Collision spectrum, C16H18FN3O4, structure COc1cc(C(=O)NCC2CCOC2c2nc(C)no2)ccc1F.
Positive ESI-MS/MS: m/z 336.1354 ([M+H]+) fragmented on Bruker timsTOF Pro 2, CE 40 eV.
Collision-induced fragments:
153.035 / 100; 125.040 / 28; 95.030 / 6; 77.039 / 4; 110.017 / 3; 83.050 / 3; 97.046 / 3
Collision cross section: 177.3
